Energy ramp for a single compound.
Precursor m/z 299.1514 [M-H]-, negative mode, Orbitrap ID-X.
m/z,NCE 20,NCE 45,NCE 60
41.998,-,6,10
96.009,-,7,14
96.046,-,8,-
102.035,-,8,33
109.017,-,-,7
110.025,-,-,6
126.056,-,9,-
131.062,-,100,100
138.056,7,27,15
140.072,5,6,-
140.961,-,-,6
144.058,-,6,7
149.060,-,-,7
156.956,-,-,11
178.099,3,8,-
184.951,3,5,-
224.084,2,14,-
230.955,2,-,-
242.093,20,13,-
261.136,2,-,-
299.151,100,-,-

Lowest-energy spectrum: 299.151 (C16H19N4O2-) on top. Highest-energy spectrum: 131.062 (C8H7N2-) on top.
FORMULA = C16H20N4O2
SMILES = O=C1CC(C(=O)NCc2nc3ccccc3n2C)CN1CC
